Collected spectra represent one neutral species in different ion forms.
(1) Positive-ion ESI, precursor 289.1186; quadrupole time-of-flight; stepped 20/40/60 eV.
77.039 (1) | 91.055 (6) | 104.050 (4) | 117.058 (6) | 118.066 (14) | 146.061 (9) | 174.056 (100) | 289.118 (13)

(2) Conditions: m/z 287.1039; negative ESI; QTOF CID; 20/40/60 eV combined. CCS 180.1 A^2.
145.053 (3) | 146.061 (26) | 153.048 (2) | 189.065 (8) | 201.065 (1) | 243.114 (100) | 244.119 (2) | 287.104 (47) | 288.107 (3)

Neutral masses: 288.1113 from 289.1186 as [M+H]+; 288.1112 from 287.1039 as [M-H]-.
{"formula": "C15H16N2O4", "fragments": "from the [M-H]- precursor, 243.114 C14H15N2O2-; 146.061 C9H8NO-", "smiles": "O=C1CCc2cc(C(=O)N3CCC(C(=O)O)C3)ccc2N1", "name": "1-(2-oxo-1,2,3,4-tetrahydroquinoline-6-carbonyl)pyrrolidine-3-carboxylic acid"}
